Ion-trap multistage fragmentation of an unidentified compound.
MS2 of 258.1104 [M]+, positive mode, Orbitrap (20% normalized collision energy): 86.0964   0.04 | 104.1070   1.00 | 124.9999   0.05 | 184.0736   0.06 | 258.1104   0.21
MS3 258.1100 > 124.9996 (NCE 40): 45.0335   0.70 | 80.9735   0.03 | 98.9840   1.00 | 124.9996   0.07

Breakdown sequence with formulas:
C8H21NO6P+ -(C6H15NO2)-> C2H6O4P+
Formula: C8H21NO6P+
Class: Glycerophospholipids / Glycerophosphocholines
Np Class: Fatty acids > Glycerophospholipids
Smiles: C[N+](C)(C)CCOP(=O)(O)OCC(O)CO
Name: Choline Alfoscerate
Reported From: Homo sapiens, Caenorhabditis elegans
